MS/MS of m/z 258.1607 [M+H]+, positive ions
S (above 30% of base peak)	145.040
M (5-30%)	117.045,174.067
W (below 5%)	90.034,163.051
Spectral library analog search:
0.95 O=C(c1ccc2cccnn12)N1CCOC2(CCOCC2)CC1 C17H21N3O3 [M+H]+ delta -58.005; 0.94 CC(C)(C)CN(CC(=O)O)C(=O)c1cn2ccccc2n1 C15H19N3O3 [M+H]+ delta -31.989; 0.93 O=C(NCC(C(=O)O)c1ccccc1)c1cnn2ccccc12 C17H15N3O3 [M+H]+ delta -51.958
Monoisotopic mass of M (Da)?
257.1528
Possible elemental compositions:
C7H21ClFN7 (+1.3 ppm), C15H19N3O (+2.4 ppm), C14H24ClNO (-4.7 ppm), C9H21F2N3O3 (-6.5 ppm), C8H16FN9 (+8.4 ppm); 8 CHNOPSFCl formulas within 10 ppm
Anyone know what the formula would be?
C15H19N3O
What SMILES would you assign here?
CC1(C)CN(C(=O)c2nc3ccccc3[nH]2)C1(C)C
Molecule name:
2-(2,2,3,3-tetramethylazetidine-1-carbonyl)-1H-1,3-benzodiazole
Instrument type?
Bruker timsTOF Pro 2
Which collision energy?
40 eV
Collision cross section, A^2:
162.7
